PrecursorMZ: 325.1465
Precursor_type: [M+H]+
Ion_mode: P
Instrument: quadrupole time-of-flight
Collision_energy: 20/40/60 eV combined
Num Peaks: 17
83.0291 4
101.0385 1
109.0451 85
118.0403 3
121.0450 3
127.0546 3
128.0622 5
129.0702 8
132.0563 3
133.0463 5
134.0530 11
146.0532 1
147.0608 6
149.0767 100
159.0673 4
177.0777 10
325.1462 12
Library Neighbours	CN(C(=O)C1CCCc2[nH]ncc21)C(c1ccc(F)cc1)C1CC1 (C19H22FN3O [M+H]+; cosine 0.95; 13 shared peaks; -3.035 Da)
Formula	C18H17FN4O
Diagnostic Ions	109.0451 = fluorobenzyl
Smiles	CN(C(=O)c1nccn2ccnc12)C(c1ccc(F)cc1)C1CC1
Name	N-[cyclopropyl(4-fluorophenyl)methyl]-N-methylimidazo[1,2-a]pyrazine-8-carboxamide
